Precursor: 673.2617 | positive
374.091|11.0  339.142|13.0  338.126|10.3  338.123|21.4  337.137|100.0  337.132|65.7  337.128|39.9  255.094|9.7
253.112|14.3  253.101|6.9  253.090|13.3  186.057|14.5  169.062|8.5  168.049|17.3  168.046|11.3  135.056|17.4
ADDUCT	[2M+H]+
NEUTRAL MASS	336.1256
FORMULA	C15H20N4O3S
FRAGMENTS	253.112 C11H17N4OS+, 168.049 C8H10NOS+, 135.056 C7H7N2O+
RDBE	8
SMILES	C1C(O)CC(c2nc(C)no2)N1C(=O)c1csc(CC(C)C)n1
INSTRUMENT	Bruker timsTOF Pro 2
COLLISION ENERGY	40 eV
